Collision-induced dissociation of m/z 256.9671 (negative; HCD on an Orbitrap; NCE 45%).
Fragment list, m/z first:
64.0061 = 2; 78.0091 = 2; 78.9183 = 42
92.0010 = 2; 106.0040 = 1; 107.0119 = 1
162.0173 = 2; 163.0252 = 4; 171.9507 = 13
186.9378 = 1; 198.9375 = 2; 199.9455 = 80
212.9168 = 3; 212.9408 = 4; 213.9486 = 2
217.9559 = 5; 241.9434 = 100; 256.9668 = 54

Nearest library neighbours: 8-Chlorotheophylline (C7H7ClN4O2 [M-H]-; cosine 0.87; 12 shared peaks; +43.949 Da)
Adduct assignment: [M-H]-
Determine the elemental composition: C7H7BrN4O2
Any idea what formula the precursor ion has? C7H6BrN4O2-
Label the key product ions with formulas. 241.9434 C6H3BrN4O2-, 163.0252 C6H3N4O2-, 78.9183 Br-
Fingerprint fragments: 78.9183 = bromide
What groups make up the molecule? imidazole, pyrimidine, aryl bromide
Which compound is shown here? 8-Bromotheophylline
Annotated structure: Cn1c(=O)c2[nH]c(Br)nc2n(C)c1=O
